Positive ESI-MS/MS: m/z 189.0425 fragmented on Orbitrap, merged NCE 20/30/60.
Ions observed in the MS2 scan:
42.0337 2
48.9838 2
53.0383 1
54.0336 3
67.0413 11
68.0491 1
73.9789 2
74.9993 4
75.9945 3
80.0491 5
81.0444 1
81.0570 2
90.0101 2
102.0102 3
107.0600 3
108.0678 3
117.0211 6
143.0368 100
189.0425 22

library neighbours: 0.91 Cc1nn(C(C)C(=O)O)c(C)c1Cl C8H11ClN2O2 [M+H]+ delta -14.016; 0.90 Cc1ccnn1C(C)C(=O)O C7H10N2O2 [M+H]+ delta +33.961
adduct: [M+H]+
formula: C7H9ClN2O2
fragments: 143.0368 C6H8ClN2+, 117.0211 C4H6ClN2+, 107.0600 C6H7N2+
groups: carboxylic acid; pyrazole; aryl chloride
smiles: O=C(O)C(C)n1cc(Cl)c(C)n1
name: 2-(4-chloro-3-methyl-1H-pyrazol-1-yl)propanoic acid
